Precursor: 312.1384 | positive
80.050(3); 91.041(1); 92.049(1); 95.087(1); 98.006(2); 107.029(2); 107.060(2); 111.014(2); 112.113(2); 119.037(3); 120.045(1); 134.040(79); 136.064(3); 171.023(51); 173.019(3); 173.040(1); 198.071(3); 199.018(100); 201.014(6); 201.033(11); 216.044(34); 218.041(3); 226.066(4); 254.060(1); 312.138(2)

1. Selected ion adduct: [M+H]+
2. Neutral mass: 311.1304
3. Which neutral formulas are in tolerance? C14H19ClFN5 (-0.6 ppm), C14H21N3O3S (+2.4 ppm), C15H14FN7 (+5.3 ppm); 33 CHNOPSFCl formulas within 10 ppm
4. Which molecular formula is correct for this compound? C14H21N3O3S
5. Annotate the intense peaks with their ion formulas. 226.066 C9H12N3O2S+, 216.044 C7H10N3O3S+, 201.033 C7H9N2O3S+, 199.018 C7H7N2O3S+, 119.037 C7H5NO+
6. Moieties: amide; sulfonamide; pyridine
7. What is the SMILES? Cc1ncc(S(N)(=O)=O)cc1C(=O)NCC1(C(C)C)CC1
8. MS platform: Bruker timsTOF Pro 2
9. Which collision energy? 40 eV
10. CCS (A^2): 181.3
